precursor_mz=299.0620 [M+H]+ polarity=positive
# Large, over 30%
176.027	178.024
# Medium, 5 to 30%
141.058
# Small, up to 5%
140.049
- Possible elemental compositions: C13H15ClN2O2S (+1.5 ppm), C8H9F3N4O5 (+7.4 ppm), C11H14ClF3N2S (+9.7 ppm); 64 CHNOPSFCl formulas within 10 ppm
- Which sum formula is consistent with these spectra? C13H15ClN2O2S
- Please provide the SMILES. CS(=O)(=O)CCNCc1ccc(Cl)c2cccnc12
- Instrument: Bruker timsTOF Pro 2
- Energy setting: 40 eV
- CCS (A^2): 158.9
